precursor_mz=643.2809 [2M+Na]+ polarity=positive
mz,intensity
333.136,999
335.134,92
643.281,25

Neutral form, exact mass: 310.1463. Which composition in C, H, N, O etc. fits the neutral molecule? C14H22N4O2S. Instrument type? Bruker timsTOF Pro 2. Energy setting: 20 eV. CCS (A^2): 251.8.
